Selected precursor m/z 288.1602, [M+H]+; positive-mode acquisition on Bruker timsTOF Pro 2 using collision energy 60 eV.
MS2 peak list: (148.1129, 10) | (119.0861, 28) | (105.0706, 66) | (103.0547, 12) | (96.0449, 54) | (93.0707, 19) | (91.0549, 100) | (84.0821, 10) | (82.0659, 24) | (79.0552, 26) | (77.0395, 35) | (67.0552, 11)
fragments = 119.0861 C9H11+; 105.0706 C8H9+; 96.0449 C5H6NO+; 93.0707 C7H9+; 91.0549 C7H7+; 82.0659 C5H8N+; 79.0552 C6H7+; 77.0395 C6H5+
formula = C17H21NO3
smiles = C12CN(C(=O)C3(C(=O)O)CC=CC3)CC1(C)C1C=CC2C1
name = rac-1-[(1R,2S,6R,7S)-2-methyl-4-azatricyclo[5.2.1.0,2,6]dec-8-ene-4-carbonyl]cyclopent-3-ene-1-carboxylic acid
